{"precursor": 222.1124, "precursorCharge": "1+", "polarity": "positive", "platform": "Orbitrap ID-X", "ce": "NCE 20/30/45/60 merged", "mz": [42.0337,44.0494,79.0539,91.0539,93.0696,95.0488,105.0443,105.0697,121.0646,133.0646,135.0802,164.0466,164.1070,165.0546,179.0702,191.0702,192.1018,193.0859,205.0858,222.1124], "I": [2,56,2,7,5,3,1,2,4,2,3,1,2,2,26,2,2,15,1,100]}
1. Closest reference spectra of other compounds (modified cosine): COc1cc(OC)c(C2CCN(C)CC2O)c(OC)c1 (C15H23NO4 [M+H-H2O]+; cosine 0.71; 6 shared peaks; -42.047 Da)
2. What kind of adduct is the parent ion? [M+H]+
3. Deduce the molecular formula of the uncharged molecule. C12H15NO3
4. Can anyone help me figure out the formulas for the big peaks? 193.0859 C11H13O3+, 179.0702 C10H11O3+, 93.0696 C7H9+, 91.0539 C7H7+, 44.0494 C2H6N+
5. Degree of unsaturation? 6
6. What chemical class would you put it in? Organoheterocyclic compounds > Tetrahydroisoquinolines
7. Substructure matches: methoxy, tertiary amine, benzene ring
8. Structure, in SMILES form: COc1c2c(cc3c1OCO3)CCN(C)C2
9. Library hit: Hydrocotarnine
10. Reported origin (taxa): Corydalis ophiocarpa, Corydalis ochotensis, Corydalis heterocarpa
